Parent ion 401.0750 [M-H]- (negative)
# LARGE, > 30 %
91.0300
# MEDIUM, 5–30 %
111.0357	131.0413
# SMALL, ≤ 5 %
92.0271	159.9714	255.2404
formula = C17H18Cl2F2N4O
smiles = Cn1cc(C(=O)NC2CCCN(c3ccc(Cl)cc3Cl)C2)c(C(F)F)n1
instrument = Bruker timsTOF Pro 2
collision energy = 60 eV
ccs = 195.2
